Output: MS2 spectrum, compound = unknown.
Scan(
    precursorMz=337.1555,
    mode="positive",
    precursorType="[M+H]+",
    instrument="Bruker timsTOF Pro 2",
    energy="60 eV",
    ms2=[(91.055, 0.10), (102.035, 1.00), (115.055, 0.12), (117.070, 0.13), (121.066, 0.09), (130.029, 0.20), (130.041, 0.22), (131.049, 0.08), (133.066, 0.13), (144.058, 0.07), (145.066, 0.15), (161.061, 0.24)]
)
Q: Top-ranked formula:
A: C20H20N2O3
Q: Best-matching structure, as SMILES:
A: COc1cc(CC2CN(C(=O)c3ccc(C#N)cc3)C2)cc(OC)c1
Q: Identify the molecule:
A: 4-{3-[(3,5-dimethoxyphenyl)methyl]azetidine-1-carbonyl}benzonitrile
